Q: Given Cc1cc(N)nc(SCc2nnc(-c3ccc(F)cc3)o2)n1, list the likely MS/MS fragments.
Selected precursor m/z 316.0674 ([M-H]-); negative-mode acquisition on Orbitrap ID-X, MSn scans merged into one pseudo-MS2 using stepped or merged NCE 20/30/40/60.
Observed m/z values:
ms2 = [(41.014,70,"CHN2-"),(41.998,19),(57.975,6),(64.019,10),(65.014,8,"C3HN2-"),(106.041,100,"C5H4N3-"),(138.035,11),(162.036,6,"C9H5FNO-"),(163.030,7),(177.024,5,"C7H5N4S-"),(178.032,7,"C7H6N4S-"),(316.067,40,"C14H11FN5OS-")]
